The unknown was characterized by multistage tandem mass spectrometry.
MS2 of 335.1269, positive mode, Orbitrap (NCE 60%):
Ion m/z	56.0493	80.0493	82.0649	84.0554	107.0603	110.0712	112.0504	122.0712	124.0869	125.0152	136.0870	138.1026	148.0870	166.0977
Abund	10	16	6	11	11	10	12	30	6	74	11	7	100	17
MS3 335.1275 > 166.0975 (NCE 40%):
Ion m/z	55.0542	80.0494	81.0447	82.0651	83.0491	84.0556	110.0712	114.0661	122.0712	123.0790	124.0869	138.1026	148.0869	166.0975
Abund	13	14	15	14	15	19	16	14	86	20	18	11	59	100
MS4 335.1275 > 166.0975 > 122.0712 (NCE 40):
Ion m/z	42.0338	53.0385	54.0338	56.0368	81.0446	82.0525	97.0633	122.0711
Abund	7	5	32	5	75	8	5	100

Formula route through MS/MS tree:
C16H20ClN4O2+ -(C8H8ClNO)-> C8H12N3O+ -(C2H4O)-> C6H8N3+
{"adduct": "[M+H]+", "formula": "C16H19ClN4O2", "smiles": "Cc1nc(C2CCC(CNC(=O)Cc3ccccc3Cl)O2)n[nH]1"}
